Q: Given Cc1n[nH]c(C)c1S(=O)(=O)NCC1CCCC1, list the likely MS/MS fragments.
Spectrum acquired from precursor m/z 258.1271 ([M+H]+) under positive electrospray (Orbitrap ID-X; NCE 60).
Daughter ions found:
# ++ (5-30%)
42.0338 [C2H4N+]	54.0337 [C3H4N+]	95.0602 [C5H7N2+]	96.0681 [C5H8N2+]	111.0552	159.0222 [C5H7N2O2S+]
# +++ (30-100%)
55.0541 [C4H7+]	97.0759 [C5H9N2+]
